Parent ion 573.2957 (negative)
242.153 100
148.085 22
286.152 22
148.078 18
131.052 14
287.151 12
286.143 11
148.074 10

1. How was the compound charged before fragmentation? [2M-H]-
2. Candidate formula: C17H21NO3
3. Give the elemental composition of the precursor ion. C34H41N2O6-
4. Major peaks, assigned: 242.153 C16H20NO-, 148.078 C9H10NO-, 131.052 C9H7O-
5. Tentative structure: O=C(CCc1ccc(C(=O)O)cc1)NCC1CC=CCC1
6. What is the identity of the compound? 4-(2-{[(cyclohex-3-en-1-yl)methyl]carbamoyl}ethyl)benzoic acid
7. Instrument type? Bruker timsTOF Pro 2
8. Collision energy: 60 eV
9. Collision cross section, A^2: 239.2
